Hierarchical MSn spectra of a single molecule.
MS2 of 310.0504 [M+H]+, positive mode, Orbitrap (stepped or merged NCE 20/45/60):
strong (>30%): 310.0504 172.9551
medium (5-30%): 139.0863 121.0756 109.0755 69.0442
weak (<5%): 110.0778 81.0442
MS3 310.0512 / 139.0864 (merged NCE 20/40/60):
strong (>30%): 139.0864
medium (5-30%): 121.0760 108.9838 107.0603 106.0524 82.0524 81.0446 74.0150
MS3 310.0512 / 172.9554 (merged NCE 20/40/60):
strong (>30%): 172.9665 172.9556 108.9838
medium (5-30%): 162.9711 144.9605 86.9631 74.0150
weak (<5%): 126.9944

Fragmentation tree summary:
C14H14Cl2N3O+, minus C7H11N3 gives C7H3Cl2O+
- Molecular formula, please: C14H13Cl2N3O
- Suggested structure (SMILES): n1ccn(CC2CN(C(=O)c3ccc(Cl)cc3Cl)C2)c1
- What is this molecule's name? 1-{[1-(2,4-dichlorobenzoyl)azetidin-3-yl]methyl}-1H-imidazole
